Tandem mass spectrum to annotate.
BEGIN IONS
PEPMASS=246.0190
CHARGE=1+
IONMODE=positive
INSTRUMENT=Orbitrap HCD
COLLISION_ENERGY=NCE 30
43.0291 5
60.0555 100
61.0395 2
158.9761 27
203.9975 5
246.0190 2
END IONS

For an [M+H]+ ion, the uncharged species has mass 246.0190 - 1.0073 = 245.0117 Da.
Tolerance 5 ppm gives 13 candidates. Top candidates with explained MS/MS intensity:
C7H5ClFN5O2 +0.6 ppm, 100%
C6H5FN5O3P +1.3 ppm, 100%
C9H9Cl2N3O -2.2 ppm, 100%
Tie-break: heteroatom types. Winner C9H9Cl2N3O (-2.2 ppm, RDBE 6); runner-up C7H5ClFN5O2 needs more element kinds.
Sub-formulas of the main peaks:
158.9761 C7H5Cl2+, loss of C2H5N3O
60.0555 CH6N3+, loss of C8H4Cl2O
43.0291 CH3N2+, loss of C8H7Cl2NO
Proposed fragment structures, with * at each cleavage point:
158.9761 *Cc1c(Cl)cccc1Cl
60.0555 *N=C(N)N
Q: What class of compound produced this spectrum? Benzene and substituted derivatives / Halobenzenes
So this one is guanfacine, C9H9Cl2N3O, with SMILES NC(N)=NC(=O)Cc1c(Cl)cccc1Cl.
